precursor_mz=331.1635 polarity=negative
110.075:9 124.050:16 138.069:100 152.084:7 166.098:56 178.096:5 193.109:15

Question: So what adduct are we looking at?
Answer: [M-H]-
Question: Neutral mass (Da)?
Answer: 332.1709
Question: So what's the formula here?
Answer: C14H20N8O2
Question: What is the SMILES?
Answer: CCOc1cc(C)nc(N2CCN(C(=O)Cn3cnnn3)CC2)n1
Question: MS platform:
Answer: Bruker timsTOF Pro 2
Question: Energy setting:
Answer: 40 eV
Question: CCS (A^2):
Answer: 190.8
